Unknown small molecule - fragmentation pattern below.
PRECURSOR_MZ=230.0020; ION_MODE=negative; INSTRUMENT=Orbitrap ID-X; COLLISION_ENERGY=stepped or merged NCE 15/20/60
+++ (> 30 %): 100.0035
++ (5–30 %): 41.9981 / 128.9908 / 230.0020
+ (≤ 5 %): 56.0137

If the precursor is [M-H]-, then M = 230.0020 + 1.0073 = 231.0093 Da.
Accurate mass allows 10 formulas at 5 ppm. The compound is C9H7ClFNO3 (-2.5 ppm, 6 rings plus double bonds).
Assigned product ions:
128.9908 C6H3ClF-, loss of C3H3NO3
100.0035 C3H2NO3-, loss of C6H4ClF
41.9981 CNO-, loss of C8H6ClFO2; cyanate
Interpreted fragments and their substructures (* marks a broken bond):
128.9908 *c1c(F)cccc1Cl
100.0035 *C(=O)NCC(=O)O
Record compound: 2-[(2-chloro-6-fluorophenyl)formamido]acetic acid [C9H7ClFNO3] O=C(O)CNC(=O)c1c(F)cccc1Cl
